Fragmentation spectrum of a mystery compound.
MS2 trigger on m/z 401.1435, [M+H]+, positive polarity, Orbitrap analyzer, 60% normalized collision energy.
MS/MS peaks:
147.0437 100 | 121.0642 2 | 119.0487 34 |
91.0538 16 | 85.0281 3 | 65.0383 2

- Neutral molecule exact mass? 400.1369
- Any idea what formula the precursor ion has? C18H25O10+
- Assign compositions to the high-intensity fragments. 147.0437 C9H7O2+, 119.0487 C8H7O+, 91.0538 C7H7+
- Neutral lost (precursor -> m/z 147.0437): C9H18O8
- Signature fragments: 147.0437 = coumaroyl acylium; 91.0538 = benzyl/tropylium
- What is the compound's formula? C18H24O10
- Compound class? Glycerolipids
- Functional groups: ester, phenol, alcohol, glycoside, benzene ring
- What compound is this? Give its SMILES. O=C(C=Cc1ccc(O)cc1)OCC(O)COC1OC(CO)C(O)C(O)C1O
- Compound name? Regaloside A
